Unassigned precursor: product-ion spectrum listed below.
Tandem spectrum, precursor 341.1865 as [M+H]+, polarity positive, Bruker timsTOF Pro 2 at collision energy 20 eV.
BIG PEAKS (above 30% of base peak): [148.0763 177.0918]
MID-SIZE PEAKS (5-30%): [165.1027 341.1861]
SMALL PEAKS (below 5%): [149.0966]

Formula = C20H24N2O3
Groups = amide; methoxy; benzene ring; pyridine
Smiles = COc1cc(C)cc2c1OCCC2NC(=O)CCCc1ccccn1
